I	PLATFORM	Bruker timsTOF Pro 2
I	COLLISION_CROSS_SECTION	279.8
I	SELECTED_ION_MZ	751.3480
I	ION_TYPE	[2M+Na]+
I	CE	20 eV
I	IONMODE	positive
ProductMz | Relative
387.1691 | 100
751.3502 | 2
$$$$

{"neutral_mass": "364.1787", "formula": "C22H24N2O3"}
